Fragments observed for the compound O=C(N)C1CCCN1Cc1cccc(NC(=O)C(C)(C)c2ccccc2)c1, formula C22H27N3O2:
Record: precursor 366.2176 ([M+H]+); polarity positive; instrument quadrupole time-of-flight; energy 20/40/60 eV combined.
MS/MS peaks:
strong (>30%): 321.197 366.219
medium (5-30%): 210.092 252.139 119.086 91.054 95.086 224.144
